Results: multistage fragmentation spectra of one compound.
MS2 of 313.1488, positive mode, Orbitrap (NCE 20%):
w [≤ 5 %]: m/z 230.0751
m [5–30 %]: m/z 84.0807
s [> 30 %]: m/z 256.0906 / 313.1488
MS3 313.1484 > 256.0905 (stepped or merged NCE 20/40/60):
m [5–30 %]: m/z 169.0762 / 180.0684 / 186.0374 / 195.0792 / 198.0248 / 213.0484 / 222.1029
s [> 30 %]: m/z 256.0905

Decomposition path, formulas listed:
C17H21N4S+ -(C3H7N)-> C14H14N3S+
- Adduct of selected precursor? [M+H]+
- Which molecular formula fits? C17H20N4S
- Compound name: olanzapine
- Tentative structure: c1ccc2c(c1)N=C(N1CCN(C)CC1)c1cc(C)sc1N2
